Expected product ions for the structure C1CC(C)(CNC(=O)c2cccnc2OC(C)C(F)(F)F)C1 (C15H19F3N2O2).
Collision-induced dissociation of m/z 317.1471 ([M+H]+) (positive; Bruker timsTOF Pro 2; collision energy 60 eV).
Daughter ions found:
mz: 78.0343, int: 2; mz: 93.0455, int: 2; mz: 94.0293, int: 92; mz: 96.0247, int: 3; mz: 122.0240, int: 100; mz: 218.0424, int: 4
Ion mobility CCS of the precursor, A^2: 168.4
